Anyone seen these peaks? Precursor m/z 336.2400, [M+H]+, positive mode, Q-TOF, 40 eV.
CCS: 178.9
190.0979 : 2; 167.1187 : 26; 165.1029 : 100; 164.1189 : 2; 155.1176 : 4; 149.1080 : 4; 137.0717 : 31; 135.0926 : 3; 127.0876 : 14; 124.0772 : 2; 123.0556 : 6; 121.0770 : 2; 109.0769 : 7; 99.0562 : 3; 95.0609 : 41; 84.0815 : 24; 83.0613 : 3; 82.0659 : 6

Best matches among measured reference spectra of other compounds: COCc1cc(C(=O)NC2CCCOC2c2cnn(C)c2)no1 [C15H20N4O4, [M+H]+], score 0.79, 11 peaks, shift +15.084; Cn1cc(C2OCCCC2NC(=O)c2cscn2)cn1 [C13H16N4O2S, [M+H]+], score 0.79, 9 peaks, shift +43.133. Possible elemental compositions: C14H30FN5O3 (-1.6 ppm), C17H29N5O2 (+1.8 ppm), C17H37NOS2 (+3.2 ppm), C12H27F2N9 (-9.0 ppm), C15H28F3N5 (+9.1 ppm); 11 CHNOPSFCl formulas within 10 ppm. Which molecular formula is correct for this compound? C17H29N5O2. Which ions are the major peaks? 167.1187 C9H15N2O+; 165.1029 C9H13N2O+; 137.0717 C7H9N2O+; 127.0876 C6H11N2O+; 109.0769 C6H9N2+; 95.0609 C5H7N2+; 84.0815 C5H10N+; 82.0659 C5H8N+. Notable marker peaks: 84.0815 = tetrahydropyridinium (piperidine type). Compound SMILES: CCNC(=O)N1CCC(NC2CCCOC2c2cnn(C)c2)CC1.
